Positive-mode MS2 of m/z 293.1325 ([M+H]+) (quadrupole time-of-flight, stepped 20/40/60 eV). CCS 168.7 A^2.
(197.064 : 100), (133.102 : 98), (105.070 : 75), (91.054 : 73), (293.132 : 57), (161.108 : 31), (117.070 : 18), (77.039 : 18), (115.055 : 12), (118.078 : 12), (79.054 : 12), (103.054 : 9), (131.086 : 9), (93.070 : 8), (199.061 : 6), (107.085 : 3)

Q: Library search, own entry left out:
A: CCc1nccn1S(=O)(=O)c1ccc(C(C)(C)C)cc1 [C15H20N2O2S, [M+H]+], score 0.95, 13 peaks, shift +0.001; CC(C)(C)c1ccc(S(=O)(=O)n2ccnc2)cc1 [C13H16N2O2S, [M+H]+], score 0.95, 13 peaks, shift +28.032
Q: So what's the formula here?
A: C15H20N2O2S
Q: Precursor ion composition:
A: C15H21N2O2S+
Q: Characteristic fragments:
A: 77.039 = phenyl
Q: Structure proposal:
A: Cc1cc(C)n(S(=O)(=O)c2ccc(C(C)(C)C)cc2)n1
